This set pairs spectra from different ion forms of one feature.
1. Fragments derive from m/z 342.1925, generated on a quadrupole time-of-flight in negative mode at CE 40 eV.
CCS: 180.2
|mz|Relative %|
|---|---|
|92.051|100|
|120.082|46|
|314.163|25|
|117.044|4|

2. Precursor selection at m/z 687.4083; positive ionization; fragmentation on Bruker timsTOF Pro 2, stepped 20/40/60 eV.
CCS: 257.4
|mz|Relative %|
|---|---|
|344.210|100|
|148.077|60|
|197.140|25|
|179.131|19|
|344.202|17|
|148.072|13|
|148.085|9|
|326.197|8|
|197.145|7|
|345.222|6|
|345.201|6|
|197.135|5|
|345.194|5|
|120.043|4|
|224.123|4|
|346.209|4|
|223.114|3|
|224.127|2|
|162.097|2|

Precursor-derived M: 343.1998 from 342.1925 as [M-H]-, 343.2005 from 687.4083 as [2M+H]+.
formula: C18H25N5O2
fragments: from the [M-H]- precursor, 314.163 C16H20N5O2-, 120.082 C8H10N-, 117.044 C7H5N2-, 92.051 C6H6N-
smiles: Cn1cnnc1C1CC(O)C(CNC(=O)c2cc[nH]c2C2CCC2)C1
